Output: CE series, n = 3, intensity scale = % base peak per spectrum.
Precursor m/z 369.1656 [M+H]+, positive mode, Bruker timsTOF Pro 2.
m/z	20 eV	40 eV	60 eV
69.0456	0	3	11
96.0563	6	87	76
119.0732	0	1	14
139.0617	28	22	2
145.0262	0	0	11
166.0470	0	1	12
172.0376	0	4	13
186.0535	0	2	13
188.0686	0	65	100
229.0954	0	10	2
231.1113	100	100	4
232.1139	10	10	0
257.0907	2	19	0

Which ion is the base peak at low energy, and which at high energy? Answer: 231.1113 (C11H14F3N2+) and 188.0686 (C9H9F3N+), respectively.
{"fragments": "257.0907 C12H12F3N2O+, 231.1113 C11H14F3N2+, 188.0686 C9H9F3N+, 186.0535 C9H7F3N+, 172.0376 C8H5F3N+, 145.0262 C7H4F3+, 139.0617 C5H7N4O+, 69.0456 C3H5N2+", "formula": "C16H19F3N6O", "smiles": "Cn1cnc(CNC(=O)N2CCN(c3cccc(C(F)(F)F)c3)CC2)n1"}
